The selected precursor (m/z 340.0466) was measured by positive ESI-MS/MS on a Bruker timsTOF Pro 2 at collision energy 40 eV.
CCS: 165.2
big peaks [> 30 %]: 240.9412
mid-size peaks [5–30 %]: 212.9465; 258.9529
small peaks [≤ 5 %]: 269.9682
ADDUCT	[M+H]+
NEUTRAL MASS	339.0383
FRAGMENTS	240.9412 C8H3BrFN2O+, 212.9465 C7H3BrFN2+
FORMULA	C14H15BrFN3O
SMILES	CC1CCN(C(=O)c2nc3ccc(Br)cn3c2F)C1C
